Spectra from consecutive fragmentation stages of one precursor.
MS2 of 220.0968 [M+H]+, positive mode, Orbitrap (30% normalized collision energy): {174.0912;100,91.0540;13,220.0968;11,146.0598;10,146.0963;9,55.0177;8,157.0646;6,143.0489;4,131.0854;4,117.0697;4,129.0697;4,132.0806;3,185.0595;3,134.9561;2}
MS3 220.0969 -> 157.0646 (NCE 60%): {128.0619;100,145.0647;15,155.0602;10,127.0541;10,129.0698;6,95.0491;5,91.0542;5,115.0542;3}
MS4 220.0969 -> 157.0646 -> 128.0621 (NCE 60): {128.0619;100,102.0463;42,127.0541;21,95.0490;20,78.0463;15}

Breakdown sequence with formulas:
C12H14NO3+ -(CH5NO2)-> C11H9O+ -(CHO)-> C10H8+
Q: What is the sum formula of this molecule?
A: C12H13NO3
Q: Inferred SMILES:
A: O=C1CCC(C(=O)O)(c2ccccc2)CN1
Q: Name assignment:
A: 6-oxo-3-phenylpiperidine-3-carboxylic acid
